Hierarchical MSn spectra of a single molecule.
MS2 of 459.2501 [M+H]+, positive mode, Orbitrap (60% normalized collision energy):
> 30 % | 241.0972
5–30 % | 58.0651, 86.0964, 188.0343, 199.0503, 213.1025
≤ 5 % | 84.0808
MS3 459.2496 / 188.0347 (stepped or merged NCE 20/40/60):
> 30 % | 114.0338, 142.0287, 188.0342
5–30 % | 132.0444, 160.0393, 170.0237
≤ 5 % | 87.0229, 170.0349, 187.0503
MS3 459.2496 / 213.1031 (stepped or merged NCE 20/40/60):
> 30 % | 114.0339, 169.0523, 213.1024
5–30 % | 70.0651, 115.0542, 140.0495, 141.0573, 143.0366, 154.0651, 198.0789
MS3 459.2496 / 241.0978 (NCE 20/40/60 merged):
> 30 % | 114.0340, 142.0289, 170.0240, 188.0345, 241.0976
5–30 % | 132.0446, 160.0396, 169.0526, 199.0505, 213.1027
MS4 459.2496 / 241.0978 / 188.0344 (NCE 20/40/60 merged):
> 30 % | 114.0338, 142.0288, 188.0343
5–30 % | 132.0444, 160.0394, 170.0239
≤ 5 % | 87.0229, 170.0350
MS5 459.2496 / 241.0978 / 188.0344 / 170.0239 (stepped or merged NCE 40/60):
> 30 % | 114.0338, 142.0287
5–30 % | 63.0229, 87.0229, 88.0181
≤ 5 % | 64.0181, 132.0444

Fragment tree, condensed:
C26H31N6O2+, minus C13H18N4O gives C13H13N2O+
C26H31N6O2+, minus C12H18N4 gives C14H13N2O2+
Formula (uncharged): C26H30N6O2
Write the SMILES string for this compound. CC1CCNC(=O)c2cc3ccc(C(=O)Nc4nc5ccccc5n4CCCN(C)C)cc3n21
